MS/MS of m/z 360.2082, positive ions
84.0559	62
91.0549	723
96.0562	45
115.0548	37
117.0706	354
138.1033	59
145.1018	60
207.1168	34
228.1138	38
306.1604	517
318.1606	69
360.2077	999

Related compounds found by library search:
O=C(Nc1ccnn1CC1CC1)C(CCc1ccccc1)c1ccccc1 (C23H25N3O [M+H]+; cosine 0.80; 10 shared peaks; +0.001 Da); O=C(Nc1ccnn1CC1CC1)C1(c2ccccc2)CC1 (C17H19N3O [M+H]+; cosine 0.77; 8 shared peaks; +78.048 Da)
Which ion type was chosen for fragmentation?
[M+H]+
Predicted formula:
C23H25N3O
Any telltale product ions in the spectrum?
91.0549 = benzyl/tropylium
List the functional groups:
amide; benzene ring; pyrazole
What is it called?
N-[1-(cyclopropylmethyl)-1H-pyrazol-4-yl]-2,4-diphenylbutanamide
Putative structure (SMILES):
O=C(Nc1cnn(CC2CC2)c1)C(CCc1ccccc1)c1ccccc1
Instrument:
Bruker timsTOF Pro 2
Which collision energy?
stepped 20/40/60 eV
CCS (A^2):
198.9
